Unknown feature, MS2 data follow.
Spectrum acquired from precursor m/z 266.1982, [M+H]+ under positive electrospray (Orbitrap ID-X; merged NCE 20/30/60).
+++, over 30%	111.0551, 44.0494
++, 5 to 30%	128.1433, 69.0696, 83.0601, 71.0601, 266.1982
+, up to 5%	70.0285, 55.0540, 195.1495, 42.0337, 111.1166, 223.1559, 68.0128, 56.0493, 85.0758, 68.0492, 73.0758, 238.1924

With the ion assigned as [M+H]+, the free molecule has mass 266.1982 - 1.0073 = 265.1909.
Candidate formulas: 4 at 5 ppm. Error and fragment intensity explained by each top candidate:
C10H24FN5O2 -1.8 ppm, 52%
C13H23N5O +2.5 ppm, 100%
C11H28N3O2P -3.7 ppm, 49%
Fragments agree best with C13H23N5O, which has 5 rings plus double bonds and a +2.5 ppm error.
Major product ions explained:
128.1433 C8H18N+, loss of C5H6N4O
111.1166 C8H15+, loss of C5H9N5O
70.0285 C3H4NO+, loss of C10H20N4
69.0696 C5H9+, loss of C8H15N5O
55.0540 C4H7+, loss of C9H17N5O
44.0494 C2H6N+, loss of C11H18N4O
42.0337 C2H4N+, loss of C11H20N4O
It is 1-(2-aminoethyl)-N-(2-cyclohexylethyl)-1H-1,2,3-triazole-4-carboxamide, C13H23N5O; SMILES string NCCn1cc(C(=O)NCCC2CCCCC2)nn1.
